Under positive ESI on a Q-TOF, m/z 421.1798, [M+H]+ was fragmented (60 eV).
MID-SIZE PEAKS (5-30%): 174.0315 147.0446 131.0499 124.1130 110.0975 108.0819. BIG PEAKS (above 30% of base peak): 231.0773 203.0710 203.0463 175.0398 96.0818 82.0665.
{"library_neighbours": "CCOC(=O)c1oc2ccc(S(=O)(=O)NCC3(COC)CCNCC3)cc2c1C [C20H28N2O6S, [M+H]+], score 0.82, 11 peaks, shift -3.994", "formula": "C21H28N2O5S", "fragments": "203.0710 C12H11O3+, 175.0398 C10H7O3+, 110.0975 C7H12N+, 96.0818 C6H10N+, 82.0665 C5H8N+", "smiles": "CCOC(=O)c1oc2ccc(S(=O)(=O)N3CCC4(CCNCC4)CC3)cc2c1C"}
